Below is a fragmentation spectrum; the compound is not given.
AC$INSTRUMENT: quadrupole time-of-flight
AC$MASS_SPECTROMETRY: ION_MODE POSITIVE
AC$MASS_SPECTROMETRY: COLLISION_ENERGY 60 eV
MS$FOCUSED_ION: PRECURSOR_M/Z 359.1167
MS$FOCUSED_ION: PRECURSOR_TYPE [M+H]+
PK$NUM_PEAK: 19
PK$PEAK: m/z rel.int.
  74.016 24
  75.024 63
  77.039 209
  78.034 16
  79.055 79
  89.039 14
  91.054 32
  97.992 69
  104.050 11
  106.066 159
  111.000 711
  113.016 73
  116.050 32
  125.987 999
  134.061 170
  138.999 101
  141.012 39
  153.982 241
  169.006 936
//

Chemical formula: C19H19ClN2O3. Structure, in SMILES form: c1cc(Cl)cc(OC)c1C(=O)N(Cc1cccc(C(N)=O)c1)C1CC1.
